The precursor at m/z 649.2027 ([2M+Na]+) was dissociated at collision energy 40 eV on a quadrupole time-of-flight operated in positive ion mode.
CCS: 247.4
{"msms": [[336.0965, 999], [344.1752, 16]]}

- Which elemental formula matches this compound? C16H15N3O4
- Key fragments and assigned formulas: 336.0965 C16H15N3NaO4+
